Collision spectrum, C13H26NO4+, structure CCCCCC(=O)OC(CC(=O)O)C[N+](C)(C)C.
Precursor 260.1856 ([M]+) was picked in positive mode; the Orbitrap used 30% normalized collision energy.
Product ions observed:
60.081 102 C3H10N+
71.085 28 C5H11+
85.028 999 C4H5O2+
99.080 28 C6H11O+
201.112 40 C10H17O4+
260.186 33 C13H26NO4+
